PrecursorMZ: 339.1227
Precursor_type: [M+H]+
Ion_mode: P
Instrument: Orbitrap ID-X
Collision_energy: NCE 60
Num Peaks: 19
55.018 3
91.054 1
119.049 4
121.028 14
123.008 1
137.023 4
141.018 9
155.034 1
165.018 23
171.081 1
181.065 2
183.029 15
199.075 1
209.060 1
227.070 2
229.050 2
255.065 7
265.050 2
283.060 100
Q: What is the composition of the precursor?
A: C20H19O5+
Q: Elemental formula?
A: C20H18O5
Q: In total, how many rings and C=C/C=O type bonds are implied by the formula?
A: 12
Q: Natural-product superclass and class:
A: Shikimates and Phenylpropanoids > Isoflavonoids
Q: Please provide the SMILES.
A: Oc1cc2occ(-c3ccc(O)cc3)c(=O)c2c(O)c1CC=C(C)C
Q: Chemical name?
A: Wighteone
Q: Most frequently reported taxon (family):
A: Fabaceae
